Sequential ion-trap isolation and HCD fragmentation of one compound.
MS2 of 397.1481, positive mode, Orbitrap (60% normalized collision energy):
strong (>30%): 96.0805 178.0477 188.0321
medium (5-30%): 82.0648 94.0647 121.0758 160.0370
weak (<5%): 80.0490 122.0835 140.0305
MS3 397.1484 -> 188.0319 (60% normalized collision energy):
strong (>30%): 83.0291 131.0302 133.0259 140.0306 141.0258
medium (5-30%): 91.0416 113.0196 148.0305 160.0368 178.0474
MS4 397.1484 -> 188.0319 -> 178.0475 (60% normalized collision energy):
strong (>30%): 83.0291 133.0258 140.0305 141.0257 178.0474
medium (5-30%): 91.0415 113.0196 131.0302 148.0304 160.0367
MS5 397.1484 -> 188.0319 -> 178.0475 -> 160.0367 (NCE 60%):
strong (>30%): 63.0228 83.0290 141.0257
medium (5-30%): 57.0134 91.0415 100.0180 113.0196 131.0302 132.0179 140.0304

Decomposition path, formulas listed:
C18H20F3N4O3+ -(C10H15N3O2)-> C8H5F3NO+
Adduct	[M+H]+
Formula	C18H19F3N4O3
Smiles	COCc1nnc(C23CCC2CCN3C(=O)Cc2cc(C(F)(F)F)ccn2)o1
